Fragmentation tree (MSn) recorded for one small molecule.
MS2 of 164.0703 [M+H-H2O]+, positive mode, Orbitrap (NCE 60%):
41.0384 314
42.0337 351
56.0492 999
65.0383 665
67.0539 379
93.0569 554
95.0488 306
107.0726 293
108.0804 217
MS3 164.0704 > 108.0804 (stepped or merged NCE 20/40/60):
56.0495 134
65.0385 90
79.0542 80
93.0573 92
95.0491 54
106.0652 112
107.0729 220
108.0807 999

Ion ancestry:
C9H10NO2+ -(C2O2)-> C7H10N+
1. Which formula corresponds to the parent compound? C9H11NO3
2. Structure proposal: CC1CCc2onc(C(=O)O)c2C1
